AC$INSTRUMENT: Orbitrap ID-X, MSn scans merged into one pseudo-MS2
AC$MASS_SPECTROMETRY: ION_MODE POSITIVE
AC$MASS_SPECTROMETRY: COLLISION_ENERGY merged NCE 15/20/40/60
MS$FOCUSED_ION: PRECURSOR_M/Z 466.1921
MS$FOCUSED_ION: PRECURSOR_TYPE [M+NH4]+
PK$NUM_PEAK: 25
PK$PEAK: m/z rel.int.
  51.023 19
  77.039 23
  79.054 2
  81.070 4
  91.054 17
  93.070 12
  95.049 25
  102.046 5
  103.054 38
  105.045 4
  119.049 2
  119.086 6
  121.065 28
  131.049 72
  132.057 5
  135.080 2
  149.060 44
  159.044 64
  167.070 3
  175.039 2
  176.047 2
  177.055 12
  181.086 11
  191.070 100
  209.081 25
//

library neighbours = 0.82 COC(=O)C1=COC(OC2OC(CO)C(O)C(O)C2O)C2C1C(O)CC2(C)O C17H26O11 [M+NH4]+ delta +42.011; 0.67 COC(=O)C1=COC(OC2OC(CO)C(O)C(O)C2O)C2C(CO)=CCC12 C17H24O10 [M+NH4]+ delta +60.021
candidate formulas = C19H28O12 (+0.4 ppm), C19H27F2N2O6P (+1.8 ppm), C16H26ClFN8O2S (+2.4 ppm), C17H24F3N6O3P (-3.8 ppm), C19H25ClN8OS (+4.9 ppm); 122 CHNOPSFCl formulas within 5 ppm
formula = C19H28O12
class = Prenol lipids / Terpene glycosides
np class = Terpenoids / Monoterpenoids
smiles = COC(=O)C1=COC(OC2OC(CO)C(O)C(O)C2O)C2C1C(O)CC2(C)OC(C)=O
name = 8-O-Acetyl shanzhiside methyl ester
reported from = Barleria lupulina, Barleria prionitis, Phlomoides rotata, Phlomis spinidens and 6 more
